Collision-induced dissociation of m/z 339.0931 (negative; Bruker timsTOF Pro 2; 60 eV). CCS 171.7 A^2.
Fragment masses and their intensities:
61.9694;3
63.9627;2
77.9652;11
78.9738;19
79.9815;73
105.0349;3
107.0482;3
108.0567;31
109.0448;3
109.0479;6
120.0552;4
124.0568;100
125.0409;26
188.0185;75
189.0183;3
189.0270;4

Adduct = [M-H]-
Neutral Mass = 340.1005
Precursor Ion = C14H16FN4O3S-
Fragments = 188.0185 C7H7FNO2S-, 120.0552 C6H6N3-, 108.0567 C5H6N3-, 79.9815 H2NO2S-, 78.9738 HNO2S-, 77.9652 NO2S-
Formula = C14H17FN4O3S
Rdbe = 8
Groups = sulfonamide; benzene ring; aryl fluoride
Smiles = Cc1ccc(F)cc1S(=O)(=O)NCC1CCOC1c1ncn[nH]1
